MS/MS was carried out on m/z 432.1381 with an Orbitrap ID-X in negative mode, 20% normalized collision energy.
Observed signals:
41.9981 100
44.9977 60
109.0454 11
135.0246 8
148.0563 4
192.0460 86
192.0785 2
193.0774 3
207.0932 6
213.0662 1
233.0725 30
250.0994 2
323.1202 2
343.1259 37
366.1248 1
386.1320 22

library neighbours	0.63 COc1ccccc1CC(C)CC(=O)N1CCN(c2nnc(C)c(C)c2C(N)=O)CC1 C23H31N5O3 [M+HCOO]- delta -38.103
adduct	[M+HCOO]-
formula	C20H19F2N3O3
fragments	386.1320 C20H18F2N3O3-; 343.1259 C19H17F2N2O2-; 135.0246 C8H4FO-; 109.0454 C7H6F-; 41.9981 CNO-
neutral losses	CH2O2 (formic acid from the adduct) to 386.1320
smiles	O=C(Cc1cccc(F)c1)NCC(=O)N1CCNC(=O)C1c1ccccc1F
